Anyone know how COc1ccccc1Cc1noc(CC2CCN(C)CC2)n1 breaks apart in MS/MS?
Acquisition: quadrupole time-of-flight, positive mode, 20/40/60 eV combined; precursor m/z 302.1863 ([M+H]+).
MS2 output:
65.0386:4[C5H5+] 77.0385:4[C6H5+] 91.0546:99[C7H7+] 93.0703:10[C7H9+] 94.0665:4[C6H8N+] 96.0811:35[C6H10N+] 110.0967:2[C7H12N+] 121.0652:52[C8H9O+] 140.1073:16 302.1867:100[C17H24N3O2+]
Ion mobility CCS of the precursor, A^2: 165.7
